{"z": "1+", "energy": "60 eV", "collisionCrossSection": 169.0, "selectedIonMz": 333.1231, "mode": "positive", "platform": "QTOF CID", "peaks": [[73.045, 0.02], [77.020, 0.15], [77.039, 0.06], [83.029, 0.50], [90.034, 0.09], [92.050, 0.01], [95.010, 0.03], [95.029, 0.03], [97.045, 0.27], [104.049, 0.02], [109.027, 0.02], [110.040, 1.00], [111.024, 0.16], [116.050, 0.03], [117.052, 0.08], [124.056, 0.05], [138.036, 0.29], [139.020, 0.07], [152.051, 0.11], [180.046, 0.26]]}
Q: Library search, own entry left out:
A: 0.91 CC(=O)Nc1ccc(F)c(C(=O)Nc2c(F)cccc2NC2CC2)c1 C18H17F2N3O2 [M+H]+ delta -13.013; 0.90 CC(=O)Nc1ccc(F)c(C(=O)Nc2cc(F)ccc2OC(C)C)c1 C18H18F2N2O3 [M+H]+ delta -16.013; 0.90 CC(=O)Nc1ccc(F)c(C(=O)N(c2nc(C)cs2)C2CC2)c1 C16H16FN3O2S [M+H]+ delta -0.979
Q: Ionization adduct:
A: [M+H]+
Q: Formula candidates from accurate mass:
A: C15H16F4N2O2 (+3.1 ppm), C17H17FN2O4 (-4.3 ppm), C13H21N2O6P (+6.3 ppm), C11H23F2N2O3PS (+7.0 ppm), C21H14F2N2 (+10.0 ppm); 77 CHNOPSFCl formulas within 10 ppm
Q: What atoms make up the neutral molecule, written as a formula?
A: C15H16F4N2O2
Q: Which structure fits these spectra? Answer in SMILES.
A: CC(=O)Nc1ccc(F)c(C(=O)N2CCCC(C(F)(F)F)C2)c1
Q: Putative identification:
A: N-{4-fluoro-3-[3-(trifluoromethyl)piperidine-1-carbonyl]phenyl}acetamide
